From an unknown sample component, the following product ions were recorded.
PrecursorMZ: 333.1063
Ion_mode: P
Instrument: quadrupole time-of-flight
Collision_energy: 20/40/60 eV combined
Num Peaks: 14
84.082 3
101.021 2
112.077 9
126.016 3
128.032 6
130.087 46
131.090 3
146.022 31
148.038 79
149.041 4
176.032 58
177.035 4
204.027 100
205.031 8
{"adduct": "[M+H]+", "formula": "C14H15F3N2O4", "smiles": "O=C(O)C1CCN(C(=O)Cn2cccc(C(F)(F)F)c2=O)CC1"}
